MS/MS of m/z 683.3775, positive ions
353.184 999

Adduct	[2M+Na]+
Formula	C19H26N2O3
Fragments	353.184 C19H26N2NaO3+
Instrument	Bruker timsTOF Pro 2
Collision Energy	40 eV
Ccs	253.9
